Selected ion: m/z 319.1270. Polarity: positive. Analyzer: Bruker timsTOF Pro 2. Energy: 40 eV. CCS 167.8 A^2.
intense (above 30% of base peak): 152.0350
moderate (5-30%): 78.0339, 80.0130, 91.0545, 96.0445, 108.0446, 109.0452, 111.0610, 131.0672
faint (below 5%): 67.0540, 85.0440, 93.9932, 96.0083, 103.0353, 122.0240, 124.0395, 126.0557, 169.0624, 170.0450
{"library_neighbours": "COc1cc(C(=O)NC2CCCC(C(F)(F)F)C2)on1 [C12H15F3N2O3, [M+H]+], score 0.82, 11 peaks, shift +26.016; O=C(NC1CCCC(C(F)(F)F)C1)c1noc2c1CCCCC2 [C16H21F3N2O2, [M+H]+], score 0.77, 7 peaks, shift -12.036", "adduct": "[M+H]+", "candidate_formulas": "C15H21F2O3P (+0.3 ppm), C14H17F3N2O3 (+1.9 ppm), C10H19N6O4P (-2.6 ppm); 55 CHNOPSFCl formulas within 10 ppm", "formula": "C14H17F3N2O3", "groups": "amide, trifluoromethyl", "smiles": "O=C(NC1CCCC(C(F)(F)F)C1)c1noc2c1COCC2"}
